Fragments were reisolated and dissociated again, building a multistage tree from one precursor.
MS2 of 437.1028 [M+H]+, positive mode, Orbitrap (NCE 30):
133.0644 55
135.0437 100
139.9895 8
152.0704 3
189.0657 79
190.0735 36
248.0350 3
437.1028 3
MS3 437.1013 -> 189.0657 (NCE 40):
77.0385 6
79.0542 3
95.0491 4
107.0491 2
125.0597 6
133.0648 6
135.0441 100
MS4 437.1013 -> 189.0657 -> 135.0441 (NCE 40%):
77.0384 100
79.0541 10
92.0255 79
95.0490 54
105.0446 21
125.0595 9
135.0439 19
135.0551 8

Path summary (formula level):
C22H18ClN4O4+ -(C12H9ClN2O2)-> C10H9N2O2+ -(C2H2N2)-> C8H7O2+
Top-ranked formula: C22H17ClN4O4
Which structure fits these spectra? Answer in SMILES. N(C(=O)c1cccnc1Cl)c1ccc(OCc2nnc(-c3ccc(OC)cc3)o2)cc1
Compound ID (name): 2-CHLORO-N-(4-{[5-(4-METHOXYPHENYL)-1,3,4-OXADIAZOL-2-YL]METHOXY}PHENYL)PYRIDINE-3-CARBOXAMIDE
